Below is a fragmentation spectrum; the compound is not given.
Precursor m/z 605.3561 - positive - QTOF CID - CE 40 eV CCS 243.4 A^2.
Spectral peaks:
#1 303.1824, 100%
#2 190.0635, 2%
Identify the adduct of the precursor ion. [2M+H]+
Monoisotopic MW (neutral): 302.1743
Formula, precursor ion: C32H45N8O4+
Interpret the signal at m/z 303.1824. C16H23N4O2+
State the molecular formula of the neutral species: C16H22N4O2
Rings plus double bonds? 8
Groups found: amide; methoxy; pyrrolidine; imidazole
Report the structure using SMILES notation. COc1ccc2nc(C)c(C(=O)N3CCCC3C(C)C)n2n1
